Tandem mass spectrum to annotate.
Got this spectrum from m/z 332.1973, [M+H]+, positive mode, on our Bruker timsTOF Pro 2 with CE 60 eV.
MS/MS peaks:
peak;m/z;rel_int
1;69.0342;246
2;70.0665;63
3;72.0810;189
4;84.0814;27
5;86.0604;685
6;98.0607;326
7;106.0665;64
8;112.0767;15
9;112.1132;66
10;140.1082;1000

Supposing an [M+H]+ ion, M works out to 332.1973 - 1.0073 = 331.1900 Da.
Accurate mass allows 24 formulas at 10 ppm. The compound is C18H25N3O3 (+1.3 ppm, 8 rings plus double bonds).
Peak-by-peak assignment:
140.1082 C8H14NO+, loss of C10H12N2O2
98.0607 C5H8NO+, loss of C13H18N2O2
86.0604 C4H8NO+, loss of C14H18N2O2
72.0810 C4H10N+, loss of C14H16N2O3; valine immonium
69.0342 C4H5O+, loss of C14H21N3O2
Substructures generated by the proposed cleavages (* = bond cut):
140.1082 *C(C(C)C)N1CCCC1=O
98.0607 *C(*)N1CCCC1=O
86.0604 *N1CCCC1=O
69.0342 *CCCC(*)=O
The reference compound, CC(C)C(C(=O)N(C)Cc1ccc(C(N)=O)cc1)N1CCCC1=O, has the formula C18H25N3O3.
